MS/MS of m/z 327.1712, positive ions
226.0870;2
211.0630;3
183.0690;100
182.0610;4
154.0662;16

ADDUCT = [M+H]+
NEUTRAL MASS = 326.1630
FORMULA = C19H22N2O3
PRECURSOR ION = C19H23N2O3+
SMILES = COc1cccc(Nc2ccccc2C(=O)N2CCC(O)CC2)c1
NAME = 1-{2-[(3-methoxyphenyl)amino]benzoyl}piperidin-4-ol
INSTRUMENT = Bruker timsTOF Pro 2
COLLISION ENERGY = 60 eV
CCS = 173.6
